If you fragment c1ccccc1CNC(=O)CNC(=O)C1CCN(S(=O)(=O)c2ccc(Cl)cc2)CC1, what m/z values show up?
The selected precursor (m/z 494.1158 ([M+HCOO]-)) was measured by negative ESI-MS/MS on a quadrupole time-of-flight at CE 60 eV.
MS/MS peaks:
strong (>30%): 189.974 [C6H5ClNO2S-]
medium (5-30%): 111.001 [C6H4Cl-] 126.012 163.088 [C9H11N2O-] 174.963 [C6H4ClO2S-]
